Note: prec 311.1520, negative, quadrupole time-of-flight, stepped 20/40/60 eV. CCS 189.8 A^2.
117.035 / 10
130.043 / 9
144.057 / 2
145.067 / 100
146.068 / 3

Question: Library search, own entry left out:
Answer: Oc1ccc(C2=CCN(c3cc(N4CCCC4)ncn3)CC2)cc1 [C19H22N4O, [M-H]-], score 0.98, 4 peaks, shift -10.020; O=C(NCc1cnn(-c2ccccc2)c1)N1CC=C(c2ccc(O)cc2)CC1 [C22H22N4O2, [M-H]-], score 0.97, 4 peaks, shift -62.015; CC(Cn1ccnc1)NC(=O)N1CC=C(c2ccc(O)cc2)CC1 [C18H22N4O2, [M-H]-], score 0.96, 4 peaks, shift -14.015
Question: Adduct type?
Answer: [M-H]-
Question: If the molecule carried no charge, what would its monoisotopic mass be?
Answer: 312.1586
Question: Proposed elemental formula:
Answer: C17H20N4O2
Question: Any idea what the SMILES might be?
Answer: O=C(NCCn1ccnc1)N1CC=C(c2ccc(O)cc2)CC1
